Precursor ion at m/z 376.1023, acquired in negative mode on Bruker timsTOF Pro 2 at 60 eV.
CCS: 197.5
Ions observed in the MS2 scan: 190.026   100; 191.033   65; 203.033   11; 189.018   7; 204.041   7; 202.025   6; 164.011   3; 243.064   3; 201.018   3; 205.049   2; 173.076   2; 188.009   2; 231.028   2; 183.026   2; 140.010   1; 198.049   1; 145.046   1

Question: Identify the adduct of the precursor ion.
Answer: [M-H]-
Question: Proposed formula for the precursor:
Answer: C19H19FNO4S-
Question: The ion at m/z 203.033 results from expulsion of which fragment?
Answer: C7H11NO4
Question: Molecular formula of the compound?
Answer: C19H20FNO4S
Question: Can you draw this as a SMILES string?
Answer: Cc1cc(C(=O)N(CC(=O)O)C2CCOCC2)sc1-c1ccc(F)cc1
Question: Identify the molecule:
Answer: 2-{1-[5-(4-fluorophenyl)-4-methylthiophen-2-yl]-N-(oxan-4-yl)formamido}acetic acid
